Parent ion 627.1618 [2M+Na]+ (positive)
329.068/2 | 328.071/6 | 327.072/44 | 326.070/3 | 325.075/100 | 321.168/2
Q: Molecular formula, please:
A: C13H19ClN2O2S
Q: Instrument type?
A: Bruker timsTOF Pro 2
Q: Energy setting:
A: 40 eV
Q: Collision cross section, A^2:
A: 238.5
